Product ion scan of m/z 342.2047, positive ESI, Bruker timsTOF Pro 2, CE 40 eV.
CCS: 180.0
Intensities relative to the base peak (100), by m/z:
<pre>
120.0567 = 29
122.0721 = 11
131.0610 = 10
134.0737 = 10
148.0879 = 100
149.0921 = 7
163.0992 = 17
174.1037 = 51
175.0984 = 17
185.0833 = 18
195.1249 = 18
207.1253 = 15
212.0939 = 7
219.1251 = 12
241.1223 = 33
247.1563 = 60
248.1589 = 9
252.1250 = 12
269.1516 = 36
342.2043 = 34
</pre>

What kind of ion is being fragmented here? [M+H]+
Neutral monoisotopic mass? 341.1964
Formula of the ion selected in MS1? C17H24N7O+
Major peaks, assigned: 269.1516 C14H17N6+; 247.1563 C13H19N4O+; 241.1223 C12H13N6+; 174.1037 C10H12N3+; 148.0879 C8H10N3+
Formula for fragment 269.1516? C14H17N6+
What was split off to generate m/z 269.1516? C3H7NO
MolecularFormula: C17H23N7O
What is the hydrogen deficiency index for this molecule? 10
Functional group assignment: amide; aniline nitrogen; pyrrolidine; pyrimidine
Output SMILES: Cc1nc(C(=O)N(C)C)nc(N2CCC(Nc3ncccn3)C2)c1C
